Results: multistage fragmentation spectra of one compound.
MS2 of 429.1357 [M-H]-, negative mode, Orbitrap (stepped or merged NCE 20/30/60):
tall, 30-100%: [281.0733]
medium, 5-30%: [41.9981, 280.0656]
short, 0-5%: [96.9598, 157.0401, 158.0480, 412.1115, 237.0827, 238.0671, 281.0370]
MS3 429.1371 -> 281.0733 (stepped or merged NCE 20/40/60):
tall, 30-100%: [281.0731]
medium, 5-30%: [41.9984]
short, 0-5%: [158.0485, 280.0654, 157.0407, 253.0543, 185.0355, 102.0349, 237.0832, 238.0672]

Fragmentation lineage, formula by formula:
C24H18FN4O3- -(C8H8N2O)-> C16H10FN2O2-
Question: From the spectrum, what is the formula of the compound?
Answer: C24H19FN4O3
Question: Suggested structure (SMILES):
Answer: NC(=O)Nc1ccc(CNC(=O)c2ccccc2-c2ncc(-c3ccc(F)cc3)o2)cc1
